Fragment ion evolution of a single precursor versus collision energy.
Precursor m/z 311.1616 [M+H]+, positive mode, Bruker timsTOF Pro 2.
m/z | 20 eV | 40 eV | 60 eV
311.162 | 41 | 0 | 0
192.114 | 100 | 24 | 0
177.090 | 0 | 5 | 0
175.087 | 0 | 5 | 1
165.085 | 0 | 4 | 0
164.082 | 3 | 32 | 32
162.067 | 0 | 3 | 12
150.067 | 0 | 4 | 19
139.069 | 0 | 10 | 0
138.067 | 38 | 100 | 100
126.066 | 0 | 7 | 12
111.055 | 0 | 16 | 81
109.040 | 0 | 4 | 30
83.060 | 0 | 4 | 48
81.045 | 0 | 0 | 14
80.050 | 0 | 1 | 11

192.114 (C10H14N3O+) rules the low-energy spectrum, and 138.067 (C6H8N3O+) rules the high-energy one.
Can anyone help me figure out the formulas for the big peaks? 192.114 C10H14N3O+, 164.082 C8H10N3O+, 162.067 C8H8N3O+, 150.067 C7H8N3O+, 138.067 C6H8N3O+, 126.066 C5H8N3O+, 111.055 C5H7N2O+, 109.040 C5H5N2O+
Provide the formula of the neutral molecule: C16H18N6O
Structure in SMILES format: Cn1ccnc(N2CCC(Nc3ccc(C#N)cn3)CC2)c1=O
